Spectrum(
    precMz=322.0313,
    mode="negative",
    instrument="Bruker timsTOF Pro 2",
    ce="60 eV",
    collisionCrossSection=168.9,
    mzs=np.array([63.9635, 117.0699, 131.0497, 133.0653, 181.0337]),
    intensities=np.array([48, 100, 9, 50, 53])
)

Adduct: [M-H]-
Precursor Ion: C15H13ClNO3S-
Fragments: 181.0337 C9H9O2S-, 117.0699 C9H9-, 63.9635 O2S-
Formula: C15H14ClNO3S
Groups: phenol; aniline nitrogen; sulfonamide; benzene ring; aryl chloride
Smiles: O=S(=O)(Nc1c(O)cccc1Cl)c1ccc2c(c1)CCC2
Name: N-(2-chloro-6-hydroxyphenyl)-2,3-dihydro-1H-indene-5-sulfonamide
